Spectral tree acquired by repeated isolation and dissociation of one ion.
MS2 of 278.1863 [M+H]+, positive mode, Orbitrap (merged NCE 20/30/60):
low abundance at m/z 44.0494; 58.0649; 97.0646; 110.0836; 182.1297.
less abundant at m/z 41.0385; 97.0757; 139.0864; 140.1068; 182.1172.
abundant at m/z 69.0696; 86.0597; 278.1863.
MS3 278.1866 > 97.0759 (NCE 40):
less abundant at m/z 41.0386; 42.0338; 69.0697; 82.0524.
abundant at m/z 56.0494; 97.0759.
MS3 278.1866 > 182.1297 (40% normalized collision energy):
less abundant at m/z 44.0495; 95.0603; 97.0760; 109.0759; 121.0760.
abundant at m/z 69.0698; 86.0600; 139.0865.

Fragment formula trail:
C15H24N3O2+ -(C10H15NO2)-> C5H9N2+
C15H24N3O2+ -(C6H8O)-> C9H16N3O+
1. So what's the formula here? C15H23N3O2
2. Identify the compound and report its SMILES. Cc1n[nH]c(C)c1C1COCCN1C(=O)C1CCCC1
